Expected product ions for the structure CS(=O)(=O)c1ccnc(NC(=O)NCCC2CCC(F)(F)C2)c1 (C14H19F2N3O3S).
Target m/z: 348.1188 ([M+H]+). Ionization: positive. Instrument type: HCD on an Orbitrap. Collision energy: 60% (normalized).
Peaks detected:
strong (>30%): 94.0525 [C5H6N2+] 111.0552 [C5H7N2O+] 173.0380 [C6H9N2O2S+]
medium (5-30%): 82.0525 [C4H6N2+] 110.0474 [C5H6N2O+] 112.0392 126.0423 137.0345
